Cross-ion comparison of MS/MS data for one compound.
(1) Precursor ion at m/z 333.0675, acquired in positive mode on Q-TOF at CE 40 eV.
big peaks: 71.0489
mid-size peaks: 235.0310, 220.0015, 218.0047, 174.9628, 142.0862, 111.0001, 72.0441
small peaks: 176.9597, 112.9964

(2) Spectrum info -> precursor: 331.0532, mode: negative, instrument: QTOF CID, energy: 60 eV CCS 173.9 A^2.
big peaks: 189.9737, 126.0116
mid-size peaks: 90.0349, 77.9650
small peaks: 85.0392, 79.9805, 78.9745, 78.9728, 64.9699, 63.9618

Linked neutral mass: 332.0602 from 333.0675 as [M+H]+; 332.0605 from 331.0532 as [M-H]-
{"formula": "C13H17ClN2O4S", "fragments": "from the [M-H]- precursor, 189.9737 C6H5ClNO2S-; 90.0349 C6H4N-; 78.9745 HNO2S-; 77.9650 NO2S-; 63.9618 O2S-", "smiles": "O=C(NCCNS(=O)(=O)c1cccc(Cl)c1)C1CCCO1"}
